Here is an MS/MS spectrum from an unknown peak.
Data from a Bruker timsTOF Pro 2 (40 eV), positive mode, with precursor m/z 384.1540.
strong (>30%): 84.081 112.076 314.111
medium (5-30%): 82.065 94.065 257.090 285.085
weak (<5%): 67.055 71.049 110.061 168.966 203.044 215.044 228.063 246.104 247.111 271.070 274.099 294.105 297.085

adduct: [M+H]+
neutral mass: 383.1457
diagnostic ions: 84.081 = tetrahydropyridinium (piperidine type)
formula: C18H20F3N3O3
smiles: CCCC(=O)N1CCCC(c2nc(-c3cc(OC(F)F)ccc3F)no2)C1
